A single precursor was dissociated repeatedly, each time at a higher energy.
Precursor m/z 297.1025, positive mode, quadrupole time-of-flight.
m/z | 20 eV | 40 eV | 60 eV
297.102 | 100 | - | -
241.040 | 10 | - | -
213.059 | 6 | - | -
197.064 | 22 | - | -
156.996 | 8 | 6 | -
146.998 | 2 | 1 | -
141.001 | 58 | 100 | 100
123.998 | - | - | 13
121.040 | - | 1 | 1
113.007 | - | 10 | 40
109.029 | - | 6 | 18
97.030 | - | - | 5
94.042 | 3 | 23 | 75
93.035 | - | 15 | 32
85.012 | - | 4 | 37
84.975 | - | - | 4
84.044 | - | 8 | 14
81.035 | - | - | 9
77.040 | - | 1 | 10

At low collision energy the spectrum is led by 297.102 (C12H17N4O3S+); at high energy, 141.001 (C6H5O2S+) takes over.
Question: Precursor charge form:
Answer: [M+H]+
Question: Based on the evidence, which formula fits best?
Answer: C12H16N4O3S
Question: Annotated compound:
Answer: 4-(2-methylpropoxy)-N-(1H-1,2,3-triazol-4-yl)benzene-1-sulfonamide
Question: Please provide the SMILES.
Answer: CC(C)COc1ccc(S(=O)(=O)Nc2c[nH]nn2)cc1
